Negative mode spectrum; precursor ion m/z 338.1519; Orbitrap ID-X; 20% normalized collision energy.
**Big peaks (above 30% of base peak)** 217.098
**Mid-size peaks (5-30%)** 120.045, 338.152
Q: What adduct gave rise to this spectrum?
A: [M-H]-
Q: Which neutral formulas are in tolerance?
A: C13H27Cl2N5O (-0.3 ppm), C19H21N3O3 (+2.6 ppm), C11H25N5O5S (+4.5 ppm); 24 CHNOPSFCl formulas within 5 ppm
Q: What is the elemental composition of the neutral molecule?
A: C19H21N3O3
Q: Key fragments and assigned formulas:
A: 217.098 C12H13N2O2-; 120.045 C7H6NO-
Q: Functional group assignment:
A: amide, benzene ring, pyridine
Q: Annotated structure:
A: O=C(NC(Cc1cccnc1)C(=O)NC1CCOC1)c1ccccc1
